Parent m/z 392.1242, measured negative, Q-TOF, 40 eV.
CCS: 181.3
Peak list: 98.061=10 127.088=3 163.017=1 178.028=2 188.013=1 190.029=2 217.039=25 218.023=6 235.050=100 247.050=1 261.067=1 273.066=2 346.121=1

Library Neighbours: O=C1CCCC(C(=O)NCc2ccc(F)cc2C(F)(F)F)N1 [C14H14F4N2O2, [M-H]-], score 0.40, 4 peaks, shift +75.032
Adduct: [M+HCOO]-
Candidate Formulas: C15H17F4N3O2 (+0.9 ppm), C11H27FN3O2PS2 (-1.8 ppm), C16H13N9O (+4.9 ppm), C14H19F2N3O5 (-9.4 ppm); 72 CHNOPSFCl formulas within 10 ppm
Formula: C15H17F4N3O2
Fragments: 235.050 C9H7F4N2O-, 217.039 C9H5F4N2-, 98.061 C5H8NO-
Rdbe: 7
Groups: amide; aniline nitrogen; benzene ring; piperidine; trifluoromethyl; aryl fluoride
Smiles: NC(=O)C1CCCN(C(=O)CNc2ccc(F)c(C(F)(F)F)c2)C1
